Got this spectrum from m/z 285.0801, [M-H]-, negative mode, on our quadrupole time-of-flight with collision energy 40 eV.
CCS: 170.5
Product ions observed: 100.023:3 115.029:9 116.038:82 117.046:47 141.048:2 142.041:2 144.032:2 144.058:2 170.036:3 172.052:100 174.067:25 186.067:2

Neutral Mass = 286.0888
Precursor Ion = C14H13N4OS-
Fragments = 172.052 C9H6N3O-, 117.046 C7H5N2-, 116.038 C7H4N2-
Formula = C14H14N4OS
Rdbe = 10
Groups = amide; benzene ring; imidazole; thiazole
Smiles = Cc1ncc(CN(C)C(=O)c2ccc3[nH]cnc3c2)s1
Name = N-methyl-N-[(2-methyl-1,3-thiazol-5-yl)methyl]-1H-1,3-benzodiazole-5-carboxamide
